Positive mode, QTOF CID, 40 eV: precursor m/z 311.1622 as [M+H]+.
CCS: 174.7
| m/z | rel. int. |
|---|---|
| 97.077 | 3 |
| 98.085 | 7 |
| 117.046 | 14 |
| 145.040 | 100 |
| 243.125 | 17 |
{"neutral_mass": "310.1542", "precursor_ion": "C16H19N6O+", "fragments": "243.125 C13H15N4O+, 145.040 C8H5N2O+, 117.046 C7H5N2+", "formula": "C16H18N6O", "rdbe": "11", "groups": "amide, tertiary amine, pyridine, piperazine, imidazole", "smiles": "CN1CCN(C(=O)c2ccn3cncc3c2)CC1c1ncc[nH]1"}
